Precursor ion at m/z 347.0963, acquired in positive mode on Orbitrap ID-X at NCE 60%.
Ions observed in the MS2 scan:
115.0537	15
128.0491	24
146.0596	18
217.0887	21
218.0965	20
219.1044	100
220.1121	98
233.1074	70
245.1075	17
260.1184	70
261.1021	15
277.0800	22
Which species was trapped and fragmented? [M+H]+. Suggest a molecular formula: C19H14N4OS. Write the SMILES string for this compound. Cc1ccccc1-c1cc(C(=O)Nc2nncs2)c2ccccc2n1.
